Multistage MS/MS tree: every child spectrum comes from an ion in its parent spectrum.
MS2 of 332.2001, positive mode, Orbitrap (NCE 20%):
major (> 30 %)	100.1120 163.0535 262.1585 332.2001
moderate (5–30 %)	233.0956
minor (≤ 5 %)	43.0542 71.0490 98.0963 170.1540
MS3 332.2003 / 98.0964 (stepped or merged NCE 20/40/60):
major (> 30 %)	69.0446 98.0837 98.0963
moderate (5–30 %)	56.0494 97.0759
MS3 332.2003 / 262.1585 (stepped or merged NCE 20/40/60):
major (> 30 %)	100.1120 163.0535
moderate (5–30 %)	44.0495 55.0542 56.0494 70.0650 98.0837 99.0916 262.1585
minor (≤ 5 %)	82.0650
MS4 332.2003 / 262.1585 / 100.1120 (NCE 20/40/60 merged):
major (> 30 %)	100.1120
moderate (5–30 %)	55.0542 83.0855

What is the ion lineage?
C15H30N3O3S+, minus C9H18N2O3S gives C6H12N+
C15H30N3O3S+, minus C4H6O gives C11H24N3O2S+, minus C5H10N2O2S gives C6H14N+
Ion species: [M+H]+. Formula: C15H29N3O3S. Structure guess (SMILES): CC(C)C(=O)N1CCCN(S(=O)(=O)N2CCCCC2C)CC1.
